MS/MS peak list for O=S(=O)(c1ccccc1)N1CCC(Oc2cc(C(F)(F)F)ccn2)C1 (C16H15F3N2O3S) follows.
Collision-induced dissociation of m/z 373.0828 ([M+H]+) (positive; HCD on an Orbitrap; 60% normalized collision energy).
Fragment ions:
m/z,Rel. Int.,assignment
51.0228,27,C4H3+
53.0384,125,C4H5+
68.0492,136,C4H6N+
69.0571,31,C4H7N+
77.0383,132,C6H5+
95.0489,999,
105.0445,400,
141.0003,170,C6H5O2S+
164.0317,303,C6H5F3NO+
204.0629,30,C9H9F3NO+
